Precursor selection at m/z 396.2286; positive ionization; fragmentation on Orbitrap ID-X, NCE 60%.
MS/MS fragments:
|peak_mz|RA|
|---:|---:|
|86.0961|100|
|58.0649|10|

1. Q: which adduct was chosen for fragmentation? [M+H]+
2. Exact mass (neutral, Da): 395.2209
3. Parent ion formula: C23H30N3O3+
4. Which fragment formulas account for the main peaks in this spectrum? 86.0961 C5H12N+, 58.0649 C3H8N+
5. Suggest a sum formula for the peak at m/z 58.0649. C3H8N+
6. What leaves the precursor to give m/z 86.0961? C18H18N2O3
7. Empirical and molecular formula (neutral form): C23H29N3O3
8. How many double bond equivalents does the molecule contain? 11
9. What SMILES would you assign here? c1ccc2c(c1)N(C(=O)CN(CC)CC)c1cc(NC(=O)OCC)ccc1CC2
10. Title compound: CINPA1
